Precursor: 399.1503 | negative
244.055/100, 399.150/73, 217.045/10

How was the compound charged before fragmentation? [M-H]-. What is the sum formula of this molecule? C20H24N4O3S. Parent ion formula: C20H23N4O3S-. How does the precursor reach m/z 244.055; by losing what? C8H13NO2. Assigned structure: CC(CC1CCOC1)NC(=O)Nc1nc(-c2ccc3c(c2)CCC(=O)N3)cs1. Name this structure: 1-[4-(2-oxo-1,2,3,4-tetrahydroquinolin-6-yl)-1,3-thiazol-2-yl]-3-[1-(oxolan-3-yl)propan-2-yl]urea. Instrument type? Bruker timsTOF Pro 2. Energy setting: 20 eV. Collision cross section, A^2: 210.0.
